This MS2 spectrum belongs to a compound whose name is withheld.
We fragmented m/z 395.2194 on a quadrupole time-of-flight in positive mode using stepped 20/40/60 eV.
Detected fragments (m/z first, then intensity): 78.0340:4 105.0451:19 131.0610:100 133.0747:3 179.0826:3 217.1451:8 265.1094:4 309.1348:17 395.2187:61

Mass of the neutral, [M+H]+ basis: 395.2194 - 1.0073 = 394.2121 Da
The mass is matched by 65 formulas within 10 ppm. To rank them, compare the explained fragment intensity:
C20H30N2O6 +4.4 ppm, 100%
C21H26N6O2 +1.0 ppm, 98%
C16H27ClN10 +3.2 ppm, 98%
C21H34N2OS2 +2.2 ppm, 96%
C18H27FN6O3 -1.9 ppm, 87%
Coverage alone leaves C21H26N6O2 and C20H30N2O6 tied. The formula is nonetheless C21H26N6O2 (+1.0 ppm, RDBE 12).
How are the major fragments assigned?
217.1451 C12H17N4+, loss of C9H10N2O2
131.0610 C8H7N2+, loss of C13H20N4O2
105.0451 C6H5N2+, loss of C15H22N4O2
78.0340 C5H4N+, loss of C16H23N5O2
For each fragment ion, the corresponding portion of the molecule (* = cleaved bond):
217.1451 *N1CCN(Cc2cn3ccccc3n2)CC1
131.0610 *Cc1cn2ccccc2n1
Annotation: CC1Cc2c(C(=O)N3CCN(Cc4cn5ccccc5n4)CC3)n[nH]c2C(C)O1, C21H26N6O2
